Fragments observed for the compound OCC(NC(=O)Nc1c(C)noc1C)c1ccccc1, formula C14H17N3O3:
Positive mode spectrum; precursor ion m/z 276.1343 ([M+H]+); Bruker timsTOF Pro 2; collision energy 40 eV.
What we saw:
strong (>30%): 103.055
medium (5-30%): 72.045 77.038 86.060 91.055 120.081 121.065
weak (<5%): 79.054 93.071 96.044
CCS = 162.3
